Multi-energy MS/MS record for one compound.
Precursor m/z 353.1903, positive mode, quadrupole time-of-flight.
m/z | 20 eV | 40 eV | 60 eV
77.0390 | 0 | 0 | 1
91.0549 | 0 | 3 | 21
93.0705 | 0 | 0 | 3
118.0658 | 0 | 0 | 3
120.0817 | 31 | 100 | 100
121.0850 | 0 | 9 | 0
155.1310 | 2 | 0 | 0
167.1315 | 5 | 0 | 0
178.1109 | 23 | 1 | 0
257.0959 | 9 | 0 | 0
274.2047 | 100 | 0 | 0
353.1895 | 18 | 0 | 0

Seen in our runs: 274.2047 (C17H26N2O+) tops the low-energy scan, 120.0817 (C8H10N+) tops the high-energy scan.
Question: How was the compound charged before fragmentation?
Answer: [M+H]+
Question: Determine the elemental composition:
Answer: C18H28N2O3S
Question: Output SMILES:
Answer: C(C(=O)N(C)C1CCCCCC1)N(c1ccccc1C)S(C)(=O)=O
Question: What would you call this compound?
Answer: N-cycloheptyl-N-methyl-2-[N-(2-methylphenyl)methanesulfonamido]acetamide
